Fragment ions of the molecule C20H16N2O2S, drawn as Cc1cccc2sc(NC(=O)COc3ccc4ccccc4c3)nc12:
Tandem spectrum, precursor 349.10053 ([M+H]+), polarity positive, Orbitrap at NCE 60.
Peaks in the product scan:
W [≤ 5 %] at m/z 123.02620; 149.02916 [C8H7NS+].
M [5–30 %] at m/z 128.06192 [C10H8+]; 145.06459 [C10H9O+]; 155.06015; 157.06464 [C11H9O+]; 191.02719 [C9H7N2OS+].
S [> 30 %] at m/z 129.06973 [C10H9+]; 150.03705 [C8H8NS+]; 164.04013 [C8H8N2S+]; 165.04802 [C8H9N2S+]; 177.04802 [C9H9N2S+].
